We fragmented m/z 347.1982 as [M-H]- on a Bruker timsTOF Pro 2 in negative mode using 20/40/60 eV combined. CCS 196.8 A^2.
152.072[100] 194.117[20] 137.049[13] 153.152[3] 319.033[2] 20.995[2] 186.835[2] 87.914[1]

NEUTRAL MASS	348.2049
FORMULA	C19H28N2O4
FRAGMENTS	194.117 C11H16NO2-, 152.072 C8H10NO2-, 137.049 C7H7NO2-
SMILES	COc1cc(NC(=O)C2(CC(=O)NC(C)C)CCCC2)cc(OC)c1
NAME	N-(3,5-dimethoxyphenyl)-1-{[(propan-2-yl)carbamoyl]methyl}cyclopentane-1-carboxamide
